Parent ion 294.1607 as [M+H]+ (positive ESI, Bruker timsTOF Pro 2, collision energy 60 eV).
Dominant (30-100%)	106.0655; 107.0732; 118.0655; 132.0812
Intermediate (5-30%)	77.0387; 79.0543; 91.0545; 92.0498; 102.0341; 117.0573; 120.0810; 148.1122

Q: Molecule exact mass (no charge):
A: 293.1528
Q: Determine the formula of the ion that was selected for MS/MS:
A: C18H20N3O+
Q: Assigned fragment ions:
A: 132.0812 C9H10N+, 107.0732 C7H9N+, 106.0655 C7H8N+, 102.0341 C7H4N+, 92.0498 C6H6N+
Q: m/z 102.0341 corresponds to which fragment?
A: C7H4N+
Q: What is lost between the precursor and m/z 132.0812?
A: C9H10N2O
Q: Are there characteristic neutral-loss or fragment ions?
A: 77.0387 = phenyl
Q: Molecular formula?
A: C18H19N3O
Q: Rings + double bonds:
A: 11
Q: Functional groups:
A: amide; nitrile; benzene ring; pyridine
Q: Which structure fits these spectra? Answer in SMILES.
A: C(C)(C)C(NC(=O)c1cccc(C#N)c1)c1ncccc1C
